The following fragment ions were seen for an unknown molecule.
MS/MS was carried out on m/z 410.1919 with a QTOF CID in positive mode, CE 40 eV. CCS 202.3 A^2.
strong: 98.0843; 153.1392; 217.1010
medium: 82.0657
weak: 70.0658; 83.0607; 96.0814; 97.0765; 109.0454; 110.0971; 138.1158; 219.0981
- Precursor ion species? [M+H]+
- What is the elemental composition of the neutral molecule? C20H28FN3O3S
- Structure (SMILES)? O=C(CN1CCN(C2CCS(=O)(=O)C2)CC1)N(Cc1ccccc1F)C1CC1
